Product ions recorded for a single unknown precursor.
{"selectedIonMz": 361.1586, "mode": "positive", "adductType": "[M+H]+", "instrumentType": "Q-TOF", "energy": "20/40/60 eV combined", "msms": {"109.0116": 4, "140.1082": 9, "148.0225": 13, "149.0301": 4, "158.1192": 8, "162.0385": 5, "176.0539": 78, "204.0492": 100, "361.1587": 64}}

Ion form [M+H]+; neutral M computed as 361.1586 - 1.0073 = 360.1513.
Only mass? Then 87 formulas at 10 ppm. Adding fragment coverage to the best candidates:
C13H23F3N2O6 +1.4 ppm, 98%
C19H24N2O3S +1.6 ppm, 100%
C11H20N8O6 +2.1 ppm, 98%
C14H19F3N6O2 -2.3 ppm, 98%
C13H25N6O2PS +4.4 ppm, 100%
Equal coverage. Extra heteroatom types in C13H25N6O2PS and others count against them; C19H24N2O3S stands (+1.6 ppm, RDBE 9).
Fragment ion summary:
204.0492 C11H10NOS+, loss of C8H15NO2
176.0539 C10H10NS+, loss of C9H15NO3
162.0385 C9H8NS+, loss of C10H17NO3
158.1192 C8H16NO2+, loss of C11H9NOS
149.0301 C8H7NS+, loss of C11H18NO3
148.0225 C8H6NS+, loss of C11H19NO3
140.1082 C8H14NO+, loss of C11H11NO2S
Fragment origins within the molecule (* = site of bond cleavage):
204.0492 *C(=O)CCCc1nc2ccccc2s1
176.0539 *CCCc1nc2ccccc2s1
162.0385 *CCc1nc2ccccc2s1
158.1192 *N1CCCCC1CCC(=O)O
Solution: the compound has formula C19H24N2O3S and SMILES O=C(O)CCC1CCCCN1C(=O)CCCc1nc2ccccc2s1.
